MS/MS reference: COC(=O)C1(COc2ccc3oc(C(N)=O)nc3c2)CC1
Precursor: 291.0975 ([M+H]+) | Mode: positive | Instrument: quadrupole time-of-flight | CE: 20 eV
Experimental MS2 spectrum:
strong (>30%): 291.098 [C14H15N2O5+] 113.061 [C6H9O2+] 274.072 [C14H12NO5+] 179.046 [C8H7N2O3+]
medium (5-30%): 259.072 [C13H11N2O4+] 81.035 [C5H5O+] 216.067 [C12H10NO3+] 162.020 [C8H4NO3+] 248.092 [C13H14NO4+] 136.041 [C7H6NO2+]
